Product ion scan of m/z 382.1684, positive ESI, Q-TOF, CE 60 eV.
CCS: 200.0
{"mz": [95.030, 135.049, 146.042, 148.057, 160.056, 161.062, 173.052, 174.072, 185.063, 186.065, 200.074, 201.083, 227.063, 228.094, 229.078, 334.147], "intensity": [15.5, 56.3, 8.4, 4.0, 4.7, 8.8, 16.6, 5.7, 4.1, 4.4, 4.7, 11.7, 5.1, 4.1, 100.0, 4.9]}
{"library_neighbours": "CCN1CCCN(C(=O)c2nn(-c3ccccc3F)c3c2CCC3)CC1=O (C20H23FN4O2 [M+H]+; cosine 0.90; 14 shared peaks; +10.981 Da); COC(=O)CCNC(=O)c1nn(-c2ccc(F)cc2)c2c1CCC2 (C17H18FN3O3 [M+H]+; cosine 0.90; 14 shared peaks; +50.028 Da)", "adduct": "[M+H]+", "neutral_mass": "381.1601", "formula": "C20H20FN5O2", "fragments": "229.078 C13H10FN2O+; 173.052 C10H6FN2+; 95.030 C6H4F+", "rdbe": "13", "smiles": "O=C(Nc1cc(C2CCCO2)n[nH]1)c1nn(-c2cccc(F)c2)c2c1CCC2"}
